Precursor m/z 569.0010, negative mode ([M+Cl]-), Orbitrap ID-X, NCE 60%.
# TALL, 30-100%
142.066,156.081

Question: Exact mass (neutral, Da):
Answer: 534.0316
Question: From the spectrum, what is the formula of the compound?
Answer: C25H18Cl3FN2O4
Question: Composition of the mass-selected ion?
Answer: C25H18Cl4FN2O4-
Question: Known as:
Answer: Safusidenib
Question: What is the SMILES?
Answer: Cc1cn(C(=O)c2c(-c3c(Cl)cc(Cl)cc3Cl)noc2C(C)(C)F)c2cccc(C=CC(=O)O)c12
